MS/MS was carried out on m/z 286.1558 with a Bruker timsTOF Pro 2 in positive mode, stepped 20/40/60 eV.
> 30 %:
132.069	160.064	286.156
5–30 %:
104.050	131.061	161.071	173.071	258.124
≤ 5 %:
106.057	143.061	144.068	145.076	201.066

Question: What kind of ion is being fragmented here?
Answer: [M+H]+
Question: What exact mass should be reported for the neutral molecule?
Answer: 285.1477
Question: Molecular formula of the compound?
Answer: C16H19N3O2
Question: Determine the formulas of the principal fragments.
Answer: 161.071 C9H9N2O+; 160.064 C9H8N2O+; 132.069 C8H8N2+
Question: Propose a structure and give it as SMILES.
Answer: O=C(COc1cccc(-n2ccnc2)c1)NCC1CCC1
